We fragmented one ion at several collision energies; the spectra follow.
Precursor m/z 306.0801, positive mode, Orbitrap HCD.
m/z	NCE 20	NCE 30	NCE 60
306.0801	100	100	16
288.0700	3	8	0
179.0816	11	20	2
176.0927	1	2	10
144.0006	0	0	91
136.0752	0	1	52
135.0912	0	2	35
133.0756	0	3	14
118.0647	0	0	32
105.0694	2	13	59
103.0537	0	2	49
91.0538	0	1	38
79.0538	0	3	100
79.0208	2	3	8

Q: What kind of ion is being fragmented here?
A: [M+H]+
Q: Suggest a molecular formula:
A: C15H13ClFN3O
Q: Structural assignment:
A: O=C(Nc1ccc(Cl)c(F)c1)c1cc2c(nn1)CCCC2
Q: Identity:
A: N-(4-Chloro-3-fluorophenyl)-5,6,7,8-tetrahydrocinnoline-3-carboxamide
